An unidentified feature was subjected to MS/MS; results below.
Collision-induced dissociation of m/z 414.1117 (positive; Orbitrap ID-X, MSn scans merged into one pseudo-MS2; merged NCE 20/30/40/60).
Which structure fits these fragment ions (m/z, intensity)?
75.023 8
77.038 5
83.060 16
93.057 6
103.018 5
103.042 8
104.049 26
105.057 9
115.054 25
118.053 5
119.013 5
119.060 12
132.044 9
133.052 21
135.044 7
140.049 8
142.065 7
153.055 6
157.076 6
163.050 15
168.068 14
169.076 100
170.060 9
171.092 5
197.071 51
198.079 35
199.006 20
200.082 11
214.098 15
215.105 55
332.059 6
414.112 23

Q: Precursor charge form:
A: [M+H]+
Q: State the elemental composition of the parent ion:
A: C20H20N3O5S+
Q: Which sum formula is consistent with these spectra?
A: C20H19N3O5S
Q: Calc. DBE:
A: 13
Q: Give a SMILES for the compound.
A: COC(=O)c1ccc(S(=O)(=O)Nc2ccccc2Cc2nc(C3CC3)no2)cc1
